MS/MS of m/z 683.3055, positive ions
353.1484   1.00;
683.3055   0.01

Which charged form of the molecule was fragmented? [2M+Na]+
Mass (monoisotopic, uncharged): 330.1580
What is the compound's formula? C18H22N2O4
Which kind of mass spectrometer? Bruker timsTOF Pro 2
Energy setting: 20 eV
Collision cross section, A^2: 253.8
